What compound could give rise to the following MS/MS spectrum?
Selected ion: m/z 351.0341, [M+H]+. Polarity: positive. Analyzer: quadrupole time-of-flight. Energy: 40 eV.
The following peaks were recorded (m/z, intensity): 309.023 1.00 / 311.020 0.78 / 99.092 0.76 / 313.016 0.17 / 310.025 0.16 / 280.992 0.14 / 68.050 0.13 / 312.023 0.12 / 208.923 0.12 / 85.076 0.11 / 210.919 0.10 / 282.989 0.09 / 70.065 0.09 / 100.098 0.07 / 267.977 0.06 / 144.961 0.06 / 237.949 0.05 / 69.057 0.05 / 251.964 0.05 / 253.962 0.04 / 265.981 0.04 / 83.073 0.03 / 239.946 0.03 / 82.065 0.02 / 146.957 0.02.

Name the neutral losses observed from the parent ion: C2H2O (ketene) to 309.023. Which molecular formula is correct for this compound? C13H16Cl2N2O3S. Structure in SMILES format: CC(=O)N1CCCN(S(=O)(=O)c2cc(Cl)cc(Cl)c2)CC1.
